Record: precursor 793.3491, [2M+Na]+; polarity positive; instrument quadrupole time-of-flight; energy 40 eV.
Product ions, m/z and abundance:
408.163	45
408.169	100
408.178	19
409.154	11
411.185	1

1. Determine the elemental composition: C24H23N3O2
2. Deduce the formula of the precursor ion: C48H46N6NaO4+
